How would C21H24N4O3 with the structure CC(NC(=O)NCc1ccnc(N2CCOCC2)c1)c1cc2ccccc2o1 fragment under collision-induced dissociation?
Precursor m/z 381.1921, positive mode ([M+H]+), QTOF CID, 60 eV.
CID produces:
30-100%: 176.0828 [C9H10N3O+], 134.0848 [C8H10N2+]
5-30%: 220.1088 [C11H14N3O2+], 192.1137 [C10H14N3O+], 148.0877 [C8H10N3+], 145.0655 [C10H9O+], 117.0707 [C9H9+], 115.0551 [C9H7+]
Ion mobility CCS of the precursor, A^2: 188.2
